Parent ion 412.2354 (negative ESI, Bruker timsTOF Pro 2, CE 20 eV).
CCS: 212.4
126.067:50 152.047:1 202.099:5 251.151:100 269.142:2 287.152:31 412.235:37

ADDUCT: [M-H]-
FORMULA: C22H31N5O3
RDBE: 10
SMILES: CC(C)(NC(=O)c1ccccc1)c1noc(CCCNC(=O)NC2CCCCC2)n1
